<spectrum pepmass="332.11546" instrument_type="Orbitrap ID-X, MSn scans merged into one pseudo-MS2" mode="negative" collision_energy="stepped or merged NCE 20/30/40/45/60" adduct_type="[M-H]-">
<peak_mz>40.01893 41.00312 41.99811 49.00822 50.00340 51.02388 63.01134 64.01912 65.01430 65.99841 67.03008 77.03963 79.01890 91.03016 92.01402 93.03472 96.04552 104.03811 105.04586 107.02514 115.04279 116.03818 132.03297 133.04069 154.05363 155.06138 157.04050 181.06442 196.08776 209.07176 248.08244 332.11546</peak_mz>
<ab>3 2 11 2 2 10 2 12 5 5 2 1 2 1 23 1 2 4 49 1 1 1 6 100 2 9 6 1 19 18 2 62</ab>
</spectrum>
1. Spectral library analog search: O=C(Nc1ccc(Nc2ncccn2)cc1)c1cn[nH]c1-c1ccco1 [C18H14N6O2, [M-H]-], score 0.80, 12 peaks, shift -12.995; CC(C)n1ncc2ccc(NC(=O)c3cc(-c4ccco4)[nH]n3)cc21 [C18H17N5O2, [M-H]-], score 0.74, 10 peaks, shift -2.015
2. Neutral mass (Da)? 333.1226
3. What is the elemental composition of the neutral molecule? C18H15N5O2
4. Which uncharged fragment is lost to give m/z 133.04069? C11H9N3O
5. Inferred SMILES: Cc1ccn(-c2cccc(NC(=O)c3cc(-c4ccoc4)n[nH]3)c2)n1
